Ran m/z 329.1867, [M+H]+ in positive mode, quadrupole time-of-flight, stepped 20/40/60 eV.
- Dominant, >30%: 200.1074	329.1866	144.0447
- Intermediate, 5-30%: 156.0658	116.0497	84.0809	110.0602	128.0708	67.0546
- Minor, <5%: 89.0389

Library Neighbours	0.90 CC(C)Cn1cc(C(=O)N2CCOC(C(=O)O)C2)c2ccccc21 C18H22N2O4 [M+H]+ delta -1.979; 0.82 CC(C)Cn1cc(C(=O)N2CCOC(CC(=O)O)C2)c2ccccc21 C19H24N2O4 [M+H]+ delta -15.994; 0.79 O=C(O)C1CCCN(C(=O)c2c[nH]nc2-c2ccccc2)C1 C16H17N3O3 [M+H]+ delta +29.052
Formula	C19H24N2O3
Rdbe	9
Groups	carboxylic acid; amide; benzene ring; indole; piperidine
Smiles	CC(C)Cn1cc(C(=O)N2CCC(C(=O)O)CC2)c2ccccc21
Name	1-[1-(2-methylpropyl)-1H-indole-3-carbonyl]piperidine-4-carboxylic acid
